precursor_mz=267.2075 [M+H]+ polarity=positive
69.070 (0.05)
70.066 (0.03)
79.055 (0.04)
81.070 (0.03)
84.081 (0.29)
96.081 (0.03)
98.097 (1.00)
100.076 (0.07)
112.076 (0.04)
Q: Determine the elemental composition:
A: C15H26N2O2
Q: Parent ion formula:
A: C15H27N2O2+
Q: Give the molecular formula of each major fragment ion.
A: 112.076 C6H10NO+; 100.076 C5H10NO+; 98.097 C6H12N+; 96.081 C6H10N+; 84.081 C5H10N+; 81.070 C6H9+; 79.055 C6H7+; 69.070 C5H9+
Q: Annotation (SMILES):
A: CC(C)C(=O)N1CCC(CN2CCCCC2=O)CC1
Q: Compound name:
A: 1-{[1-(2-methylpropanoyl)piperidin-4-yl]methyl}piperidin-2-one
Q: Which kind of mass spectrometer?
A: Bruker timsTOF Pro 2
Q: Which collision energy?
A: 60 eV
Q: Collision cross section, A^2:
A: 160.0
